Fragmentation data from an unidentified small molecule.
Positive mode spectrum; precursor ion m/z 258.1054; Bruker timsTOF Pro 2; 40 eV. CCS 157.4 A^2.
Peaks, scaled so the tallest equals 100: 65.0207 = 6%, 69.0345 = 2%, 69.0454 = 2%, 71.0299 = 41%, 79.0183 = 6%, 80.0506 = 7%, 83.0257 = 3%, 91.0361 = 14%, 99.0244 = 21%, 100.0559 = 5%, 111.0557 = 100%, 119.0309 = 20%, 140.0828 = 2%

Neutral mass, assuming [M+H]+: 258.1054 - 1.0073 = 257.0981 Da.
Note: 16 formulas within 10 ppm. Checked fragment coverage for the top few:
C12H17FNO2P +0.1 ppm, 90%
C11H13F2N3O2 +2.1 ppm, 100%
C14H12FN3O +6.5 ppm, 91%
C11H16FN3OS -6.6 ppm, 91%
m/z 91.0361 cannot arise from C14H12FN3O, but from C11H13F2N3O2 it is readily C4H5F2+.
Preferred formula C11H13F2N3O2 -- +2.1 ppm, RDBE 6, strongest fragment support.
Product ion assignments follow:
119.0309 C5H5F2O+, loss of C6H9N3O
111.0557 C5H7N2O+, loss of C6H7F2NO
99.0244 C5H4FO+, loss of C6H10FN3O
91.0361 C4H5F2+, loss of C7H9N3O2
79.0183 C5H3O+, loss of C6H11F2N3O
71.0299 C4H4F+, loss of C7H10FN3O2
65.0207 C2H3F2+, loss of C9H11N3O2
Substructure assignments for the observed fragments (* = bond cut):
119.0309 *C(=O)C1C(C)C1(F)F
91.0361 *C1C(C)C1(F)F
Everything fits Cc1noc(C2CN(C(=O)C3C(C)C3(F)F)C2)n1, a C11H13F2N3O2 molecule.
Stereochemistry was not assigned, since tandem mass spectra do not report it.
